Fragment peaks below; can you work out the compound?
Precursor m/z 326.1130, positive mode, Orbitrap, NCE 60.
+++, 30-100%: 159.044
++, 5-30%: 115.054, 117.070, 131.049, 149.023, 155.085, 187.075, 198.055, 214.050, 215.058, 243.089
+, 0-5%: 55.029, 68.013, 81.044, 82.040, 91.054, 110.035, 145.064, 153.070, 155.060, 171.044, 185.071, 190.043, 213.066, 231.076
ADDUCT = [M+H]+
NEUTRAL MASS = 325.1063
PRECURSOR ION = C17H16N3O4+
FRAGMENTS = 215.058 C12H9NO3+; 214.050 C12H8NO3+; 198.055 C12H8NO2+; 187.075 C12H11O2+; 159.044 C10H7O2+; 131.049 C9H7O+; 117.070 C9H9+; 115.054 C9H7+
FORMULA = C17H15N3O4
RDBE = 12
GROUPS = ester; amide; nitrile; benzene ring; furan
SMILES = c1cc(C(=O)OCC)ccc1-c1ccc(C=NNC(=O)CC#N)o1
